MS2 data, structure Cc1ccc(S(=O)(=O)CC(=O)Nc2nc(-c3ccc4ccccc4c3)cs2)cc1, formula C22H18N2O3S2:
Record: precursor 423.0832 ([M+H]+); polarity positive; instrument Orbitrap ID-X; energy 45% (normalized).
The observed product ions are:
High, above 30% of base peak	227.0637 [C13H11N2S+]
Mid, 5-30%	119.0600, 155.0157 [C7H7O2S+], 185.0418, 226.0559, 253.0431 [C14H9N2OS+]
Low, below 5%	91.0539 [C7H7+], 109.0644, 139.0209 [C7H7OS+]
